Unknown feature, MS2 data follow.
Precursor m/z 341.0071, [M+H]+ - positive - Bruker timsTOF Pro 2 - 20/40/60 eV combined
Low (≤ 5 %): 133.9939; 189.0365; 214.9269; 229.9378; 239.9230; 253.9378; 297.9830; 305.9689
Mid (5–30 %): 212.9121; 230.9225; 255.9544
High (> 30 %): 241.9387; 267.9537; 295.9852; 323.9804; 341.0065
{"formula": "C12H13BrN4OS", "smiles": "NC(=O)C1CCCN(c2ncc3scc(Br)c3n2)C1"}
